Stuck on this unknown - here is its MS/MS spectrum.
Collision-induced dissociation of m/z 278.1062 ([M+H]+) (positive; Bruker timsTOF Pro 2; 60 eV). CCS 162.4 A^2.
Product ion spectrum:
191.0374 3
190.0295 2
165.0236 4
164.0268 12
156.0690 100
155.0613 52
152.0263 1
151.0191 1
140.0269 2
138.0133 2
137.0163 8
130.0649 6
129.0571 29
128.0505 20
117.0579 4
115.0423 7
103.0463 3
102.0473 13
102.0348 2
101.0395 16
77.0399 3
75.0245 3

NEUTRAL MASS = 277.0982
PRECURSOR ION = C14H17ClN3O+
FRAGMENTS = 156.0690 C10H8N2+, 155.0613 C10H7N2+, 128.0505 C9H6N+
DIAGNOSTIC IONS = 77.0399 = phenyl
FORMULA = C14H16ClN3O
RDBE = 8
GROUPS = amide; benzene ring; imidazole; aryl chloride
NAME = N-{[2-chloro-6-(1H-imidazol-1-yl)phenyl]methyl}butanamide
SMILES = CCCC(=O)NCc1c(Cl)cccc1-n1ccnc1
